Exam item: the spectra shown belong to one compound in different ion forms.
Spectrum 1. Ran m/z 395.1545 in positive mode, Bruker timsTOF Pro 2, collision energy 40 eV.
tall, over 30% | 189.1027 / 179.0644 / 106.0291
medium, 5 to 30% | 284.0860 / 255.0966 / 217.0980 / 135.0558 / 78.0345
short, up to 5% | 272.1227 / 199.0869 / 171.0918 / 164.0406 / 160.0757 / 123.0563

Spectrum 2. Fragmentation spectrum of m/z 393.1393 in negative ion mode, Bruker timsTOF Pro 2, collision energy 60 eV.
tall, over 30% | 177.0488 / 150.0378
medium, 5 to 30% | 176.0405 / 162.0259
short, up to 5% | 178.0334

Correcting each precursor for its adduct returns 394.1472 from 395.1545 as [M+H]+; 394.1466 from 393.1393 as [M-H]-.
{"formula": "C21H22N4O2S", "fragments": "from the [M-H]- precursor, 177.0488 C9H9N2S-; 176.0405 C9H8N2S-; 162.0259 C8H6N2S-; 150.0378 C8H8NS-", "smiles": "Cc1cc(C)c2nc(NC(=O)C3CCN(C(=O)c4ccccn4)CC3)sc2c1"}
